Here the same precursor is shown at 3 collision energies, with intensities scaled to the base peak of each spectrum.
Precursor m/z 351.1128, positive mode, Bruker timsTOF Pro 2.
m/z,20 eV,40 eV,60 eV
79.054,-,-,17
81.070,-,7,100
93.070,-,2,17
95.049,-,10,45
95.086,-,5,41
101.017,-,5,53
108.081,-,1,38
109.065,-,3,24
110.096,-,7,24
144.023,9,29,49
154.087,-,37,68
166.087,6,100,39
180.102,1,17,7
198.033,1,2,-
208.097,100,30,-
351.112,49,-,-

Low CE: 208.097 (C11H14NO3+) most intense. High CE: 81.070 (C6H9+) most intense.
- Determine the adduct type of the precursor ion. [M+H]+
- Determine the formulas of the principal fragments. 208.097 C11H14NO3+; 180.102 C10H14NO2+; 166.087 C9H12NO2+; 154.087 C8H12NO2+; 144.023 C4H6N3OS+; 110.096 C7H12N+; 109.065 C7H9O+; 108.081 C7H10N+
- Write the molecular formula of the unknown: C15H18N4O4S
- Which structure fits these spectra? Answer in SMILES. NC(=O)c1cnc(NC(=O)CCN2C(=O)C3CCCCC3C2=O)s1
